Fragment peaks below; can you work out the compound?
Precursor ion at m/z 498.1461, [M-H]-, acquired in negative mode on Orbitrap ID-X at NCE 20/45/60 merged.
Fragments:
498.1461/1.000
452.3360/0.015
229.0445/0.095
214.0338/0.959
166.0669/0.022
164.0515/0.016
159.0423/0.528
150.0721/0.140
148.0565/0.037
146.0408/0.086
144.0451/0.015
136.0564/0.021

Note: [M-H]- assumed; M = 498.1461 + 1.0073 = 499.1534 Da.
Only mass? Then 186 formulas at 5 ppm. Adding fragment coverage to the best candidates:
C22H23FN7O4P +0.1 ppm, 99%
C23H22F5N3O4 +0.7 ppm, 99%
C23H25F4N3O3S -3.8 ppm, 99%
On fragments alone C23H25F4N3O3S and C23H22F5N3O4 are a draw. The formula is C23H25F4N3O3S (-3.8 ppm, RDBE 11).
Peak-by-peak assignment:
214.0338 C9H9FNO2S-, loss of C14H15F3N2O
159.0423 C8H6F3-, loss of C15H18FN3O3S
150.0721 C9H9FN-, loss of C14H15F3N2O3S
148.0565 C9H7FN-, loss of C14H17F3N2O3S
Substructures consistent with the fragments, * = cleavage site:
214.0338 *S(=O)(=O)c1cc(F)c2c(c1)CCNC2
159.0423 *Cc1cccc(C(F)(F)F)c1
150.0721 *c1cc(F)c2c(c1)CCNC2
148.0565 *c1cc(F)c2c(c1)CCNC2
Hit: PFI-2, C23H25F4N3O3S, O=C(C(Cc1cccc(C(F)(F)F)c1)NS(=O)(=O)c1cc(F)c2c(c1)CCNC2)N1CCCC1
Chemotaxonomic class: Amino acids, peptides, and analogues
